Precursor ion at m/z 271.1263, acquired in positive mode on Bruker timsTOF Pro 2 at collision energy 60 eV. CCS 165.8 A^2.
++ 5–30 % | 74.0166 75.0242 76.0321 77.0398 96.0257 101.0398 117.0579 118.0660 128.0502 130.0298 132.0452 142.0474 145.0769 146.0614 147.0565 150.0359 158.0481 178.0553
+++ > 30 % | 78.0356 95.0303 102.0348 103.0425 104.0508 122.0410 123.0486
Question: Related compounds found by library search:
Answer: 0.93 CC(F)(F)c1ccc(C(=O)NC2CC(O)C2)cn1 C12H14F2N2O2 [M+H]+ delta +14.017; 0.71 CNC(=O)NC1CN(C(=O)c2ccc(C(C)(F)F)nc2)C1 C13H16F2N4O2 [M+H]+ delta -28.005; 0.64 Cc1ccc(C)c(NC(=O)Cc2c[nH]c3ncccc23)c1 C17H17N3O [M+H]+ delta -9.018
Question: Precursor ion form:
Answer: [M+H]+
Question: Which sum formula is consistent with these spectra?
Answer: C13H16F2N2O2
Question: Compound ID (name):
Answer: 6-(1,1-difluoroethyl)-N-[(1r,3s)-3-hydroxy-3-methylcyclobutyl]pyridine-3-carboxamide
Question: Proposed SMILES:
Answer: CC1(O)CC(NC(=O)c2ccc(C(C)(F)F)nc2)C1
